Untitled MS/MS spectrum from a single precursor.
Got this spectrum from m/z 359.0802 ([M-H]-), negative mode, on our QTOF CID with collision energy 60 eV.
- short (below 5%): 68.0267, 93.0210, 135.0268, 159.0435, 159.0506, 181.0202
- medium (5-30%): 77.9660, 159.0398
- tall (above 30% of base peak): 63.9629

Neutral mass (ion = [M-H]-): 359.0802 + 1.0073 = 360.0875 Da.
128 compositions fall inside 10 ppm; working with C14H15F3N4O2S (+1.9 ppm; RDBE 8).
Top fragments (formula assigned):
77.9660 NO2S-, loss of C14H14F3N3
63.9629 O2S-, loss of C14H14F3N4
The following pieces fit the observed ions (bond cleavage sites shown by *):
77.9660 *NS(*)(=O)=O
The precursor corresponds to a C14H15F3N4O2S species with structure O=S(=O)(Cc1ccccc1C(F)(F)F)NC1CCCn2ncnc21.
